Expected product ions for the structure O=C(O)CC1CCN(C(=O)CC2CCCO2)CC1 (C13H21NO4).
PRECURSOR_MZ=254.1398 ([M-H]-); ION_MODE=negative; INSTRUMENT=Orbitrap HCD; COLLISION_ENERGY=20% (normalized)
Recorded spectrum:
142.0869 : 43
180.1388 : 3
210.1496 : 4
254.1397 : 100
